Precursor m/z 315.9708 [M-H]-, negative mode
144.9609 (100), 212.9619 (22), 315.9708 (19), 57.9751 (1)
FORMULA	C11H9Cl2N3O2S
FRAGMENTS	144.9609 C6H3Cl2-
GROUPS	amide; methoxy; benzene ring; aryl chloride
SMILES	COCc1nnc(NC(=O)c2c(Cl)cccc2Cl)s1
INSTRUMENT	Orbitrap ID-X
COLLISION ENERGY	NCE 30%
